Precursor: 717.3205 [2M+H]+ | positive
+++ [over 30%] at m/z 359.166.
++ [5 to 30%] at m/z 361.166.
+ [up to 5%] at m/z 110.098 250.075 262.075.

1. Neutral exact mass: 358.1576
2. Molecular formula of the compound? C17H22N6OS
3. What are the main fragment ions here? 359.166 C17H23N6OS+, 250.075 C10H12N5OS+
4. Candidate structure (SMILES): C=CCn1cc(C(=O)N(Cc2nccs2)C2CC23CCNCC3)nn1
5. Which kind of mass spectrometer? Bruker timsTOF Pro 2
6. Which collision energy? 40 eV
7. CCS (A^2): 255.8
